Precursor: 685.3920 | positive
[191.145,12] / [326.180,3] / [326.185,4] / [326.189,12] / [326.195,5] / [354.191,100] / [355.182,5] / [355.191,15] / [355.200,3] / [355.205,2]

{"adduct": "[2M+Na]+", "formula": "C17H25N5O2", "rdbe": "8", "name": "N,2-dimethyl-2-[4-(2-methylpropoxy)phenyl]-N-[(1H-1,2,3,4-tetrazol-5-yl)methyl]propanamide", "smiles": "CC(C)COc1ccc(C(C)(C)C(=O)N(C)Cc2nnn[nH]2)cc1", "instrument": "Bruker timsTOF Pro 2", "collision_energy": "40 eV", "ccs": "281.8"}
